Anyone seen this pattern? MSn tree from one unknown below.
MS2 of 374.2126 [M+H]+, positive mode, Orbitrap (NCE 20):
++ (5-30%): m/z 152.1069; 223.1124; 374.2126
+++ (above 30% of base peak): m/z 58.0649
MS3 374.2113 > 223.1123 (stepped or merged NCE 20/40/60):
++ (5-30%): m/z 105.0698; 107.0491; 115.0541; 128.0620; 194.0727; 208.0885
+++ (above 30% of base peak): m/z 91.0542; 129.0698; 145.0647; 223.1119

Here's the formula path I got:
C25H28NO2+ -(C9H13NO)-> C16H15O+
Q: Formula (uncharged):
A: C25H27NO2
Q: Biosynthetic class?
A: Shikimates and Phenylpropanoids / Flavonoids
Q: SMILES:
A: CCC(=C(c1ccc(O)cc1)c1ccc(OCCNC)cc1)c1ccccc1
Q: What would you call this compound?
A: Endoxifen
Q: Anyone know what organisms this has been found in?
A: Homo sapiens
